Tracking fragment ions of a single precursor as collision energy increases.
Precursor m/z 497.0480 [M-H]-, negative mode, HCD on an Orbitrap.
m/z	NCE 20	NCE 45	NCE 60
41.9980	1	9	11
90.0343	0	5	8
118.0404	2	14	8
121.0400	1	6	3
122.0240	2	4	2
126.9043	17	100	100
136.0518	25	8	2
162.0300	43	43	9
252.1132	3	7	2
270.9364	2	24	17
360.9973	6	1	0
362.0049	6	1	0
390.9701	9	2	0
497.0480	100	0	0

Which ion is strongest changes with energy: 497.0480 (C22H18IN4O2-) at the low end, 126.9043 (I-) at the high end.
1. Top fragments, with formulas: 270.9364 C8H4IN2O-, 162.0300 C7H4N3O2-, 136.0518 C6H6N3O-, 126.9043 I-, 118.0404 C6H4N3-, 41.9980 CNO-
2. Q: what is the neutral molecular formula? C22H19IN4O2
3. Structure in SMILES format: Cc1ccc(C2Nc3ccc(I)cc3C(=O)N2NC(=O)c2ccncc2)c(C)c1
